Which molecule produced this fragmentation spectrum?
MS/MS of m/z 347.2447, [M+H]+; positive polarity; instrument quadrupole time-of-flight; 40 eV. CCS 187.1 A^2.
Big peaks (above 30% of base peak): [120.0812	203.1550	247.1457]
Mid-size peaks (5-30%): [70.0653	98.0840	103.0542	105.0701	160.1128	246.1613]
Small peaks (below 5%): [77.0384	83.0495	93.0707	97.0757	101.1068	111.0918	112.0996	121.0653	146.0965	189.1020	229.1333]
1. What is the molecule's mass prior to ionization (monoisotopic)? 346.2369
2. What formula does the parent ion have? C19H31N4O2+
3. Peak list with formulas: 247.1457 C14H19N2O2+; 203.1550 C13H19N2+; 160.1128 C11H14N+; 120.0812 C8H10N+; 105.0701 C8H9+
4. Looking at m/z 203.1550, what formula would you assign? C13H19N2+
5. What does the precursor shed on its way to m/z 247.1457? C5H12N2
6. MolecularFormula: C19H30N4O2
7. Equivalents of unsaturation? 7
8. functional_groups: tertiary amine, urea, benzene ring, piperazine
9. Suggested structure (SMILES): CN1CCN(CC(NC(=O)NCC2CCOC2)c2ccccc2)CC1
